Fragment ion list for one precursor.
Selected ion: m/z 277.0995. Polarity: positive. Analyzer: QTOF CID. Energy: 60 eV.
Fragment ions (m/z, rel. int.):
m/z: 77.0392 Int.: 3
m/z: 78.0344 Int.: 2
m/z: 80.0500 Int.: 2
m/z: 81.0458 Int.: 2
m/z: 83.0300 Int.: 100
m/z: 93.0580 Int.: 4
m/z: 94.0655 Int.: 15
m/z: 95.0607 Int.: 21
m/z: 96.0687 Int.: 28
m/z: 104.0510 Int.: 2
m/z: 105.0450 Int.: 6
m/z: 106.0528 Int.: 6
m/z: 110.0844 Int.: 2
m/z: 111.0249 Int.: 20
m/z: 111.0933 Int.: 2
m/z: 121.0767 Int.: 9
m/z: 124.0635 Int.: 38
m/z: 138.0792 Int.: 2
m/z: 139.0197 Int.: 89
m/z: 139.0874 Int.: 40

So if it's [M+H]+, the molecule itself is 277.0995 - 1.0073 = 276.0922 Da.
37 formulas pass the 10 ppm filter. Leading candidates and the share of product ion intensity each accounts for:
C11H14F2N2O4 +0.2 ppm, 100%
C7H13FN8OS +1.9 ppm, 100%
C14H13FN2O3 +4.4 ppm, 100%
C7H10F2N8O2 +9.9 ppm, 100%
The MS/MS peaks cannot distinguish C14H13FN2O3 from C11H14F2N2O4. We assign C14H13FN2O3 (+4.4 ppm error, RDBE 9).
What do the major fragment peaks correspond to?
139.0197 C7H4FO2+, loss of C7H10N2O
124.0635 C6H8N2O+, loss of C8H6FO2
96.0687 C5H8N2+, loss of C9H6FO3
95.0607 C5H7N2+, loss of C9H7FO3
83.0300 C5H4F+, loss of C9H10N2O3
Structural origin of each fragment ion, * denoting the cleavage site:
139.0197 *C(=O)c1ccc(O)cc1F
Best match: COc1ncc(C)cc1NC(=O)c1ccc(O)cc1F [C14H13FN2O3]
